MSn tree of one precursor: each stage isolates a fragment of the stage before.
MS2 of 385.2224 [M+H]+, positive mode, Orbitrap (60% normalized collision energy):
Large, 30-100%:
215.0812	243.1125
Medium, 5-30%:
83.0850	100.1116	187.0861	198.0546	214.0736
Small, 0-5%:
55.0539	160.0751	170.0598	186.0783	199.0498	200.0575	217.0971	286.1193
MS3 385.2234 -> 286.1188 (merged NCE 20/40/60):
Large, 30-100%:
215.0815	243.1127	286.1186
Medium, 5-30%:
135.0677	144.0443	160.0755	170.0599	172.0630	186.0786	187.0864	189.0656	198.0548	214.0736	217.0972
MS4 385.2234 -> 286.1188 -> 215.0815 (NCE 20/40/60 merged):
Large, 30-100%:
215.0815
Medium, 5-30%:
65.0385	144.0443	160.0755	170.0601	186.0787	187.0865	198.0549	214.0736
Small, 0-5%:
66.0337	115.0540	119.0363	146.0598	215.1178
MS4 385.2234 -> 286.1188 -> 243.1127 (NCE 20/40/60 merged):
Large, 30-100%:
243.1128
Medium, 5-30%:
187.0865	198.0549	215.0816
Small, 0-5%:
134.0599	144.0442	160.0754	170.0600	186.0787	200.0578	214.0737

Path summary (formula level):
C21H29N4O3+ -(C6H13N)-> C15H16N3O3+ -(C3H5NO)-> C12H11N2O2+
C21H29N4O3+ -(C6H13N)-> C15H16N3O3+ -(CHNO)-> C14H15N2O2+
1. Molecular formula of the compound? C21H28N4O3
2. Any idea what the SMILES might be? N(C(=O)NCCn1nc(-c2ccc(OCC)cc2)ccc1=O)C1CCCCC1
